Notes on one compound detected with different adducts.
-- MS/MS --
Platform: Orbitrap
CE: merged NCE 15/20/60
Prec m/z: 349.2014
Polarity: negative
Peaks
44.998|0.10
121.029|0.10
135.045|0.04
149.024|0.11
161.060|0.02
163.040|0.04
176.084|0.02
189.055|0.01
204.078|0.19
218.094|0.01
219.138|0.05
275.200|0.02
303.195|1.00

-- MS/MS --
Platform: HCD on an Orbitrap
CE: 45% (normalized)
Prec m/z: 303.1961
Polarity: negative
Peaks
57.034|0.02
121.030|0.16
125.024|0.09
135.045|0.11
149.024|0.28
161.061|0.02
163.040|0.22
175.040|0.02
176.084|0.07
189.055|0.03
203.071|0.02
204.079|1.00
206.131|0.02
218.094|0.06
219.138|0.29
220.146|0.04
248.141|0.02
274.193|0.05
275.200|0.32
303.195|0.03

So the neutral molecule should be 304.2032 from 349.2014 as [M+HCOO]-, 304.2034 from 303.1961 as [M-H]-.
Formula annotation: C19H28O3. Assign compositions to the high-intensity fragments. from the [M-H]- precursor, 275.200 C18H27O2-, 219.138 C14H19O2-, 204.079 C12H12O3-, 163.040 C9H7O3-, 149.024 C8H5O3-. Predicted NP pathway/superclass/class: Polyketides / Aromatic polyketides. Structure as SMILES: C(CCCCCC)c1c(O)cc(CC=C(C)C)c(O)c1C=O. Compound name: Flavoglaucin. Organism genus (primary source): Aspergillus.
